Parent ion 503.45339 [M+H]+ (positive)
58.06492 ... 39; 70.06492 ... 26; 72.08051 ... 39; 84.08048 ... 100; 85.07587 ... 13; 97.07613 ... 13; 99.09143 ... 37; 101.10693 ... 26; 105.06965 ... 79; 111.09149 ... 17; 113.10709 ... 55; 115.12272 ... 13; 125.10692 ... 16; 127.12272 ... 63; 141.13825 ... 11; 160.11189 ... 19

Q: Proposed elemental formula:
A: C28H54N8
Q: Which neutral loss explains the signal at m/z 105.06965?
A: C20H46N8
Q: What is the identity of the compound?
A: Plerixafor
Q: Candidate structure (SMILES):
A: C1CNCCCN(Cc2ccc(CN3CCCNCCNCCCNCC3)cc2)CCNCCCN1
Q: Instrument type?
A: Orbitrap ID-X
Q: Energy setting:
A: 60% (normalized)
